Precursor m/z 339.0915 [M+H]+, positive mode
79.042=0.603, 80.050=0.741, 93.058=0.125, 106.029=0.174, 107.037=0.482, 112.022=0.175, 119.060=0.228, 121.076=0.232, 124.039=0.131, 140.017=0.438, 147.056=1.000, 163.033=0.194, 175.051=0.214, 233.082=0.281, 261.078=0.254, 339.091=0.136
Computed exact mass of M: 338.0837
Which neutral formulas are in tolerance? C11H19ClF4N2OS (-0.2 ppm), C12H17F2N2O5P (-0.3 ppm), C18H20Cl2O2 (+0.6 ppm), C17H14N4O2S (+1.4 ppm), C8H18Cl2F2N6O2 (+1.7 ppm); 104 CHNOPSFCl formulas within 10 ppm
Molecular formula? C17H14N4O2S
Structure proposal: N#Cc1ccc(NC(=O)C2CSCN2C(=O)c2ccncc2)cc1
Instrument: Bruker timsTOF Pro 2
Which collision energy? 40 eV
Collision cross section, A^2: 188.3
